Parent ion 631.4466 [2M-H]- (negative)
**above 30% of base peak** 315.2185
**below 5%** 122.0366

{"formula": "C18H28N4O", "fragments": "315.2185 C18H27N4O-", "smiles": "CCC(NC(=O)CCc1nnc[nH]1)C12CC3CC(CC(C3)C1)C2", "instrument": "Bruker timsTOF Pro 2", "collision_energy": "20/40/60 eV combined", "ccs": "251.3"}
